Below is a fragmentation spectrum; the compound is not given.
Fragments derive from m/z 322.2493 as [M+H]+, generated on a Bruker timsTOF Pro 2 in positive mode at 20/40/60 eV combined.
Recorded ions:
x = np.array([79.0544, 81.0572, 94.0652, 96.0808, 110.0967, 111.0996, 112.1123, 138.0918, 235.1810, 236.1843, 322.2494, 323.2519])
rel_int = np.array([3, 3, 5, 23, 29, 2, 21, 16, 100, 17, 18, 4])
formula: C18H31N3O2
smiles: CC(C)(C)c1cnc(CN2CCC(CN3CCOCC3)CC2)o1
